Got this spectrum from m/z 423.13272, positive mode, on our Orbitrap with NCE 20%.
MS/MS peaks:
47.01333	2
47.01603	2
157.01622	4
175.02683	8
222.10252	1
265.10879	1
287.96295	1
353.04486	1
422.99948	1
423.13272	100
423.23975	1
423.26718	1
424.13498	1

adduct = [M+H]+
candidate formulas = C12H20F5N6O3P (-0.1 ppm), C21H19ClN6O2 (-0.8 ppm), C22H22F3O3P (-1.0 ppm), C20H23ClN2O6 (+2.3 ppm), C17H20FN6O4P (-3.1 ppm); 113 CHNOPSFCl formulas within 5 ppm
formula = C21H19ClN6O2
precursor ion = C21H20ClN6O2+
groups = amide, benzene ring, pyrazole, pyrimidine, aryl chloride
smiles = c1ccccc1-c1cc2nc3c(c(=O)n2[nH]1)CCN(C(=O)c1nn(CC)cc1Cl)C3
